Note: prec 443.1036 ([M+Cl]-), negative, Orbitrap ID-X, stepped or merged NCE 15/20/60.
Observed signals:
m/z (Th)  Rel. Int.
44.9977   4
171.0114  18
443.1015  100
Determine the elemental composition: C21H25ClO6. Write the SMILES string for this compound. CCOc1ccc(Cc2cc(C3OC(CO)C(O)C(O)C3O)ccc2Cl)cc1. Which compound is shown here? Dapagliflozin.
